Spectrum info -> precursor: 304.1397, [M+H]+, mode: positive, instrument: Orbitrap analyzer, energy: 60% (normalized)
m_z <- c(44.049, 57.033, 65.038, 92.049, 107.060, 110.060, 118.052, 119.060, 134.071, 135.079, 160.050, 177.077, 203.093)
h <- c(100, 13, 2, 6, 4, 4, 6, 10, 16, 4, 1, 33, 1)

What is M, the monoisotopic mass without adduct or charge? 303.1331. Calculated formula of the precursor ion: C14H18N5O3+. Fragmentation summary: 177.077 C8H9N4O+; 134.071 C7H8N3+; 44.049 C2H6N+. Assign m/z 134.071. C7H8N3+. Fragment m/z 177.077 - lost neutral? C6H9NO2. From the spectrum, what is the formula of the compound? C14H17N5O3. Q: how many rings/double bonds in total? 9. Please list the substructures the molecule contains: amide; benzene ring. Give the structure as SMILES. CCC(=O)NC(C)C(=O)Nc1cccc(-c2n[nH]c(=O)[nH]2)c1.
